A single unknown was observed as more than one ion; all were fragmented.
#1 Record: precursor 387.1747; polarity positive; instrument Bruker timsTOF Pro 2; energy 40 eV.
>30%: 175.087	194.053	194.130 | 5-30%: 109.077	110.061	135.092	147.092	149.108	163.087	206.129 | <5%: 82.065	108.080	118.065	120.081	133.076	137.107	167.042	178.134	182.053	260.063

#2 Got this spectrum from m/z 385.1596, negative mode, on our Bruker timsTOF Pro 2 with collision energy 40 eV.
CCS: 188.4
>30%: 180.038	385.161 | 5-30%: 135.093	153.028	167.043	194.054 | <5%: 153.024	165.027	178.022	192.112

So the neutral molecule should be 386.1674 from 387.1747 as [M+H]+, 386.1669 from 385.1596 as [M-H]-.
Suggest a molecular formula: C19H20F2N6O
Main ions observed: from the [M+H]+ precursor, 206.129 C11H16N3O+; 194.130 C10H16N3O+; 194.053 C9H6F2N3+; 175.087 C10H11N2O+; 135.092 C8H11N2+
Elucidated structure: c1(C2C(CNc3ncnc4cc(F)c(F)cc34)CC(=O)N2C)cnn(C)c1C
